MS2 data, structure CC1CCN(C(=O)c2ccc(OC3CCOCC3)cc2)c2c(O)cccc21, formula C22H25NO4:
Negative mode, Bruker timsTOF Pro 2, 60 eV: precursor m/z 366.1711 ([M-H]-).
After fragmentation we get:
mz,intensity,formula
92.0269,96,C6H4O-
120.0210,11,C7H4O2-
134.0612,7,C8H8NO-
144.0449,8,C9H6NO-
146.0604,12,C9H8NO-
160.0769,100,C10H10NO-
161.0844,65,C10H11NO-
162.0921,13,C10H12NO-
CCS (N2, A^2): 192.7
